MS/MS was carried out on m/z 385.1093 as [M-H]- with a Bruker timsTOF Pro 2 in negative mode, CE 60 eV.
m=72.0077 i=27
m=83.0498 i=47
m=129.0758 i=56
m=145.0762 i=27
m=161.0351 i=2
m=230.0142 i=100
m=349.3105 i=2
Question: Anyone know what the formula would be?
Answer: C18H24Cl2N2O3
Question: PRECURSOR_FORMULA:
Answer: C18H23Cl2N2O3-
Question: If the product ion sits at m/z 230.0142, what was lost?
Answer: C8H13NO2
Question: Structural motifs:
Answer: carboxylic acid, amide, secondary amine, benzene ring, piperidine, aryl chloride
Question: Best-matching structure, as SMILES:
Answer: CCC(CC)(NC(=O)C1CCC(C(=O)O)NC1)c1ccc(Cl)c(Cl)c1
